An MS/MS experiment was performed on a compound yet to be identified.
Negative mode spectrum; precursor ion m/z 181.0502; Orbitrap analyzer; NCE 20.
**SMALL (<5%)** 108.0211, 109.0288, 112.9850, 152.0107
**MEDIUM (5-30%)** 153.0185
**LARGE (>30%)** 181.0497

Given [M-H]-, one obtains M = 181.0502 + 1.0073 = 182.0575 Da.
Even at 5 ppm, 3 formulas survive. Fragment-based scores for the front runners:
C7H12F2OS -1.2 ppm, 57%
C4H11ClN4O2 +2.3 ppm, 0%
C9H10O4 -2.4 ppm, 90%
m/z 108.0211 unexplained by C7H12F2OS; explained by C9H10O4 as C6H4O2-.
Selected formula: C9H10O4 (error -2.4 ppm, RDBE 5).
Diagnostic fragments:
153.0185 C7H5O4-, loss of ethylene (C2H4)
109.0288 C6H5O2-, loss of C3H4O2
108.0211 C6H4O2-, loss of C3H5O2
Name: Ethyl 3,5-dihydroxybenzoate; Formula: C9H10O4; SMILES: c1(O)cc(O)cc(C(=O)OCC)c1
Which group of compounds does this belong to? Benzene and substituted derivatives
